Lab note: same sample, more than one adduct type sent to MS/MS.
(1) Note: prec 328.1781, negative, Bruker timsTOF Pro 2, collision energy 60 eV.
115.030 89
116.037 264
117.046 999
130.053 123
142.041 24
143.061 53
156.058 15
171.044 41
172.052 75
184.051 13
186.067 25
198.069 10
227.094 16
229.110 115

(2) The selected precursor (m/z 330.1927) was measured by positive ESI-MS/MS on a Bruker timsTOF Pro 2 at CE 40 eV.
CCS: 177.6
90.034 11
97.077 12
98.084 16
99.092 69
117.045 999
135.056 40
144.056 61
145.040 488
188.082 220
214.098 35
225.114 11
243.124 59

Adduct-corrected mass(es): 329.1854 from 328.1781 as [M-H]-; 329.1854 from 330.1927 as [M+H]+.
Formula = C17H23N5O2
Fragments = from the [M+H]+ precursor, 188.082 C10H10N3O+, 145.040 C8H5N2O+, 144.056 C8H6N3+, 117.045 C7H5N2+, 99.092 C5H11N2+
Smiles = CC(C)NC(=O)CN1CCN(C(=O)c2ccc3cc[nH]c3n2)CC1
